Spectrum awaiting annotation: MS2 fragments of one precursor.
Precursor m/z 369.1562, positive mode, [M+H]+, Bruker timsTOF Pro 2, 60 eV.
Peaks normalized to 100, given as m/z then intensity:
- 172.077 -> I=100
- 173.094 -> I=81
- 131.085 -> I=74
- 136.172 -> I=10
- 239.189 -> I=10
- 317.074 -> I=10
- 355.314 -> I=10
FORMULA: C19H20N4O4
GROUPS: amide, benzene ring, pyridine, morpholine
SMILES: Cc1nnc(C2COCCN2C(=O)C(C)n2ccc3ccccc3c2=O)o1
